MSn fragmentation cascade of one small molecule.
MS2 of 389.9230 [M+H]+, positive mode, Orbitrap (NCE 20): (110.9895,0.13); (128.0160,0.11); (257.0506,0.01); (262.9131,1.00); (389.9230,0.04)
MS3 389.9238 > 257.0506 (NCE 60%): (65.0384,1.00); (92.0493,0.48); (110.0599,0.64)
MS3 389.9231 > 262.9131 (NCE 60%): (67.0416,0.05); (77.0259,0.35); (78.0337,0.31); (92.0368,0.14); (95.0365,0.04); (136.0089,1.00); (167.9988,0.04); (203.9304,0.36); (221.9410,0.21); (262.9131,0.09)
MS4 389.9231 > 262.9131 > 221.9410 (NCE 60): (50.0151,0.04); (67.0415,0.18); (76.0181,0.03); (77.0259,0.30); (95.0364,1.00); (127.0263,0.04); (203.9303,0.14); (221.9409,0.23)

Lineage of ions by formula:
C11H9IN3OS2+ -(C5H5NOS)-> C6H4IN2S+
1. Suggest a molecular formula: C11H8IN3OS2
2. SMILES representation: O=C(NC(=S)Nc1ccc(I)cn1)c1cccs1
